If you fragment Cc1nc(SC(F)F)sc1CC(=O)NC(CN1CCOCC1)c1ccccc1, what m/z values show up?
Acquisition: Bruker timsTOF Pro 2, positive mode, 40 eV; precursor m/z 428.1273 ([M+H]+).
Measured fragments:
n m/z intensité attribution
1 103.0550 6
2 105.0705 6
3 120.0816 100
4 143.9945 13
5 190.1233 60
6 193.9911 34 C6H6F2NS2+
7 221.9856 11 C7H6F2NOS2+
8 341.0584 15 C15H15F2N2OS2+
Collision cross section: 196.8
